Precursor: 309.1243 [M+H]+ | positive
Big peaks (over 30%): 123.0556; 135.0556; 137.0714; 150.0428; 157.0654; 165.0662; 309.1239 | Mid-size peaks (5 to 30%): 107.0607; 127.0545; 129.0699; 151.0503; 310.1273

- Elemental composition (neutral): C18H16N2O3
- Fragmentation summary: 165.0662 C8H9N2O2+; 157.0654 C11H9O+; 137.0714 C7H9N2O+; 135.0556 C7H7N2O+; 123.0556 C6H7N2O+
- Translate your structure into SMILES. O(CC(=O)Nc1cccnc1OC)c1ccc2ccccc2c1
- Name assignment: N-(2-methoxypyridin-3-yl)-2-(naphthalen-2-yloxy)acetamide
- Instrument: Bruker timsTOF Pro 2
- CE: 20/40/60 eV combined
- Collision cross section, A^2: 174.9
